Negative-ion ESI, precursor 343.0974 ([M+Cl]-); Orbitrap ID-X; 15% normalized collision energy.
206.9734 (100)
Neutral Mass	308.1285
Formula	C14H17FN4O3
Precursor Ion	C14H17ClFN4O3-
Groups	primary amine; urea; benzene ring; morpholine; aryl fluoride
Smiles	NCC1CN(C(=O)NCc2noc3ccc(F)cc23)CCO1
